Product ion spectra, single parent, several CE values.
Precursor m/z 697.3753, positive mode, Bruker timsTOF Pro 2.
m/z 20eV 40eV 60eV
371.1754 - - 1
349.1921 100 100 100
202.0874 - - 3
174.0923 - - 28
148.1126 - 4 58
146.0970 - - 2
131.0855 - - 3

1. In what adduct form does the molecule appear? [2M+H]+
2. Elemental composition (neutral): C22H24N2O2
3. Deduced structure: O=C(Cc1ccc(N2CCCC2=O)cc1)N1CCC(c2ccccc2)C1
